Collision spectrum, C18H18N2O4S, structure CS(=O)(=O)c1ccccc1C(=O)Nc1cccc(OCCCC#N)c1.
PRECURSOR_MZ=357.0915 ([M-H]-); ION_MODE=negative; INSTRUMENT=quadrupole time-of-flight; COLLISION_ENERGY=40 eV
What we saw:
Intense (above 30% of base peak) | 180.9969
Moderate (5-30%) | 108.0461 133.0302
Faint (below 5%) | 107.0385 163.9940
